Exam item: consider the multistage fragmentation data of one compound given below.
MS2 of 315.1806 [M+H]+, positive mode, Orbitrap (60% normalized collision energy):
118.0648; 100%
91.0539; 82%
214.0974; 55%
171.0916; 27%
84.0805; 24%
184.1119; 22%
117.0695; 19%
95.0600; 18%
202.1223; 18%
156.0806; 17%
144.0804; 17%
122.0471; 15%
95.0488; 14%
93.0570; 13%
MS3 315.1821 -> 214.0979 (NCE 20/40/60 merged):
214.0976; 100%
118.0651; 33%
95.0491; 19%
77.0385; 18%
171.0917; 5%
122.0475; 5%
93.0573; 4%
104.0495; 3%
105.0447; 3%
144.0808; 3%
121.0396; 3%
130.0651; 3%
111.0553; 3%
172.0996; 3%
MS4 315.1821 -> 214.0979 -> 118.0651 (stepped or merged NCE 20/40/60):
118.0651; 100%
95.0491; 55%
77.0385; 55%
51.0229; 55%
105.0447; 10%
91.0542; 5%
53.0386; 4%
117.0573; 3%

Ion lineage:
C17H23N4O2+ -(C5H11NO)-> C12H12N3O+
formula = C17H22N4O2
smiles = N(C(=O)NCC1CCCO1)c1c(C)nn(-c2ccccc2)c1C
